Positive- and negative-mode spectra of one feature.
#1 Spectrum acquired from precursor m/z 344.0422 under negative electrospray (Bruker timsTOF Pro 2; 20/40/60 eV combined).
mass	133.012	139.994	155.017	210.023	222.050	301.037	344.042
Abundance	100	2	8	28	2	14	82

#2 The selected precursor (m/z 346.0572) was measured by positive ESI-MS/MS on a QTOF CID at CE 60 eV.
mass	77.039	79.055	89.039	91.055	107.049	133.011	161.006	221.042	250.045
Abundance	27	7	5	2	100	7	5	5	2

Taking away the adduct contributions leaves 345.0495 from 344.0422 as [M-H]-; 345.0499 from 346.0572 as [M+H]+.
FORMULA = C17H15NO3S2
FRAGMENTS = from the [M+H]+ precursor, 161.006 C9H5OS+, 133.011 C8H5S+, 89.039 C7H5+, 79.055 C6H7+, 77.039 C6H5+
SMILES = CS(=O)(=O)c1ccc(CNC(=O)c2csc3ccccc23)cc1
NAME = N-[(4-methanesulfonylphenyl)methyl]-1-benzothiophene-3-carboxamide
